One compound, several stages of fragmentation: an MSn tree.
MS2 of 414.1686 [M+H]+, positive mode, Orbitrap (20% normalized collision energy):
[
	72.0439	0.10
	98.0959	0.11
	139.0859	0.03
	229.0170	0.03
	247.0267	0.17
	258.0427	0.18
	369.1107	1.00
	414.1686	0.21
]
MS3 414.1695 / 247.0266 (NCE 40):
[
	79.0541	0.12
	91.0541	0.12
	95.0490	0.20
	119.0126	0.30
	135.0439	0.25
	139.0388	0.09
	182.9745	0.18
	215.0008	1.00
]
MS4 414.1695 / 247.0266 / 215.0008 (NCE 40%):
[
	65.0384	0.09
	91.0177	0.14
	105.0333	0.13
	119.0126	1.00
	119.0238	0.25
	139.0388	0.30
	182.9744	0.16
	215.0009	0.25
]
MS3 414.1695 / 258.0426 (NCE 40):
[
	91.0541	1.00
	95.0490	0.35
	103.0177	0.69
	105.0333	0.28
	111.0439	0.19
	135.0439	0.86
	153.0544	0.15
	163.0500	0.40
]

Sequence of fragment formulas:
C18H28N3O6S+, minus C8H16N2O gives C10H12NO5S+
1. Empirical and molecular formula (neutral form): C18H27N3O6S
2. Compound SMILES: COC(=O)c1ccc(OC)c(S(=O)(=O)NCC2CCN(C(=O)N(C)C)CC2)c1
